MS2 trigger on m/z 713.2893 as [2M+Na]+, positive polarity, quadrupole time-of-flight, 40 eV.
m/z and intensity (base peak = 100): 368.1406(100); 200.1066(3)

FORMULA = C18H23N3O2S
RDBE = 9
